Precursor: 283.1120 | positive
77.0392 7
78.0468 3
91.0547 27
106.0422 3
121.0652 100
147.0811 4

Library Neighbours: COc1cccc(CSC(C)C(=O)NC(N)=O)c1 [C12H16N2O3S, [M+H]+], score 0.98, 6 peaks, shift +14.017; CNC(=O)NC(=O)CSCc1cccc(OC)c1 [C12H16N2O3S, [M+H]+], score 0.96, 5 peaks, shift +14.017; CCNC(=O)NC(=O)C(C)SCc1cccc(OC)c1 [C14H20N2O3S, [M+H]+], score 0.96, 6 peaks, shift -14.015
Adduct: [M+H]+
Formula: C13H18N2O3S
Fragments: 121.0652 C8H9O+, 91.0547 C7H7+, 77.0392 C6H5+
Smiles: CNC(=O)NC(=O)C(C)SCc1cccc(OC)c1
Instrument: Bruker timsTOF Pro 2
Collision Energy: 40 eV
Ccs: 155.5
